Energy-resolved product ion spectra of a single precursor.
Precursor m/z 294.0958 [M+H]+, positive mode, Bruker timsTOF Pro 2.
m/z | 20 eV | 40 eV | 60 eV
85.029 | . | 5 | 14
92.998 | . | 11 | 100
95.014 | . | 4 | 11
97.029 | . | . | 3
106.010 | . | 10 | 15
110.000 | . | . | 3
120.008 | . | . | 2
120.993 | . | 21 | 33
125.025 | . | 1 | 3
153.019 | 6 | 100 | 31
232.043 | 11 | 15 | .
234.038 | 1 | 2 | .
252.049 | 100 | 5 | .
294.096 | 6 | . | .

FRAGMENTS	252.049 C9H9F3NO4+; 232.043 C9H8F2NO4+; 153.019 C7H5O4+; 106.010 C3H2F2NO+; 85.029 C4H5O2+
FORMULA	C12H14F3NO4
SMILES	COC(=O)c1coc(C(=O)N(CC(F)(F)F)C(C)C)c1
